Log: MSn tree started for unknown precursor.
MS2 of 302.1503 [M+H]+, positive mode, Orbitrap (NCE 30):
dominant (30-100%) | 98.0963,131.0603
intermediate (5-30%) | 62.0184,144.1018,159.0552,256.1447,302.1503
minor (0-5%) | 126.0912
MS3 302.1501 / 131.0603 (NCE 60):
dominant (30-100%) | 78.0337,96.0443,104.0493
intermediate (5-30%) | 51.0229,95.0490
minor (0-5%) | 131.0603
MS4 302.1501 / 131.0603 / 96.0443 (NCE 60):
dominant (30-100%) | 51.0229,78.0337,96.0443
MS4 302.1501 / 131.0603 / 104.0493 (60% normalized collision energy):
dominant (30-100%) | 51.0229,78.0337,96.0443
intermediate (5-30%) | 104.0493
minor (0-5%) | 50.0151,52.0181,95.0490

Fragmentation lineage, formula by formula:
C16H20N3O3+, minus C8H13NO3 gives C8H7N2+, minus CHN gives C7H6N+
FORMULA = C16H19N3O3
SMILES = CC1(C(=O)O)CCCN(C(=O)Cc2cnn3ccccc23)C1
